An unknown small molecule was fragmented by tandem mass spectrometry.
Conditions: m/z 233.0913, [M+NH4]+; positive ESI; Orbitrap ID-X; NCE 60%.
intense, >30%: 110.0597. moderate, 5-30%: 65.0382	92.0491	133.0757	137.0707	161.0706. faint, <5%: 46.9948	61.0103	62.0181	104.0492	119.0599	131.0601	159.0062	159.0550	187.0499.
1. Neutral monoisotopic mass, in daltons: 215.0582
2. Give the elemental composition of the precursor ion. C12H13N2O3+
3. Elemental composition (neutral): C12H9NO3
4. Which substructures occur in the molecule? carboxylic acid; benzene ring; pyridine
5. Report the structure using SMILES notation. O=C(O)c1ncccc1Oc1ccccc1
